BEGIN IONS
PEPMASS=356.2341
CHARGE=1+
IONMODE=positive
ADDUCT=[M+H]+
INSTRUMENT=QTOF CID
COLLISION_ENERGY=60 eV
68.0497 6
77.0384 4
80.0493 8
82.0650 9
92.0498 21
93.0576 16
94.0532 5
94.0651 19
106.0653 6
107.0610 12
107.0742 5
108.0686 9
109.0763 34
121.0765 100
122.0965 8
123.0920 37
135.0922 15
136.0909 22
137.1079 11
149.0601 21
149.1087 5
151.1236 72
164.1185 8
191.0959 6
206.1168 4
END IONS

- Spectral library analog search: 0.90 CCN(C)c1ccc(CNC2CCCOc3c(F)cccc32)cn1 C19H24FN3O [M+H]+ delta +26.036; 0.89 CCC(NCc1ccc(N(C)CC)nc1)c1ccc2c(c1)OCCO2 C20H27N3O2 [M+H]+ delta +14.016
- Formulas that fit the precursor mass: C21H29N3O2 (+2.4 ppm), C16H35FNO4P (-5.5 ppm), C16H27F2N7 (-7.8 ppm), C26H29N (-8.9 ppm), C17H25N9 (+9.9 ppm); 31 CHNOPSFCl formulas within 10 ppm
- Elemental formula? C21H29N3O2
- Connectivity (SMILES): CCN(C)c1ccc(CNC(c2ccc3c(c2)OCCO3)C(C)C)cn1
